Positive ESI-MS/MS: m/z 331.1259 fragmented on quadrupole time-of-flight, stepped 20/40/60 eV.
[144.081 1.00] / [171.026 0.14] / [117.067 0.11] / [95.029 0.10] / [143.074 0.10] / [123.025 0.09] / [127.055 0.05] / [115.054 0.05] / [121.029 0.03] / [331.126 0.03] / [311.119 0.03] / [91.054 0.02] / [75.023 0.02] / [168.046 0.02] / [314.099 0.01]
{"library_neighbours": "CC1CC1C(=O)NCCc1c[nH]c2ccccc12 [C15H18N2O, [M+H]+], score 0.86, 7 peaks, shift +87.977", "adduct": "[M+H]+", "neutral_mass": "330.1180", "candidate_formulas": "C13H14N8O3 (-0.8 ppm), C18H16F2N2O2 (+1.9 ppm), C15H23ClN2O2S (+5.3 ppm), C11H13F3N8O (+6.6 ppm), C9H20ClFN6O4 (-9.8 ppm); 66 CHNOPSFCl formulas within 10 ppm", "formula": "C18H16F2N2O2", "fragments": "171.026 C8H5F2O2+, 127.055 C7H8FO+, 123.025 C7H4FO+, 115.054 C9H7+, 95.029 C6H4F+", "groups": "amide, benzene ring, indole", "smiles": "O=C(NCCc1c[nH]c2ccccc12)c1ccccc1OC(F)F"}
